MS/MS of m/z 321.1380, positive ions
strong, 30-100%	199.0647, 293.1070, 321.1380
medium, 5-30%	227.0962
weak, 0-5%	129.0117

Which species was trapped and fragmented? [M+H]+
Formula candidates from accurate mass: C15H20N4O2S (+0.1 ppm), C7H22ClFN8OS (-0.8 ppm), C11H23ClF2N2O4 (-2.2 ppm); 23 CHNOPSFCl formulas within 5 ppm
Anyone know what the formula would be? C15H20N4O2S
Which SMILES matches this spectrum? CCOc1nc(SCCOc2ccccc2)nc(N(C)C)n1
Instrument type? Orbitrap ID-X
Which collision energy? NCE 20%
